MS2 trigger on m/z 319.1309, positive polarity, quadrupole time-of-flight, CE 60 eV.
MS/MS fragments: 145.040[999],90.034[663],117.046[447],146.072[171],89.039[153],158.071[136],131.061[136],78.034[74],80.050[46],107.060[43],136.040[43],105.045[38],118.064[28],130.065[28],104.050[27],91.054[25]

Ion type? [M+H]+
Formula: C17H14N6O
Translate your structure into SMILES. n1(-c2cc(CNC(=O)c3n[nH]c4ccccc34)ccn2)cccn1
